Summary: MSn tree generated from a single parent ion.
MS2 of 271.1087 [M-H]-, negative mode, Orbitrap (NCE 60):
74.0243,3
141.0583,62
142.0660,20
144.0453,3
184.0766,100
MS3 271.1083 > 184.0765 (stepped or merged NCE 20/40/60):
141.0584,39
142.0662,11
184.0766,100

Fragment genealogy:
C15H15N2O3- -(C3H5NO2)-> C12H10NO-
FORMULA: C15H16N2O3
NAME: L-ANAP
SMILES: CC(=O)c1ccc2cc(NCC(N)C(=O)O)ccc2c1
